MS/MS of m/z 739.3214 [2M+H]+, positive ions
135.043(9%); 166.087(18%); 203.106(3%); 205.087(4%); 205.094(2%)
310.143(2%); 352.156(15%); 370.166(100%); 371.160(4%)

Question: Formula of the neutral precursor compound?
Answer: C21H23NO5
Question: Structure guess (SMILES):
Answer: CN(Cc1ccc(C(=O)O)cc1)C(=O)CCc1ccc2c(c1)OCCCO2
Question: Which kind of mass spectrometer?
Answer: Bruker timsTOF Pro 2
Question: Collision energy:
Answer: 40 eV
Question: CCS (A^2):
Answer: 277.6
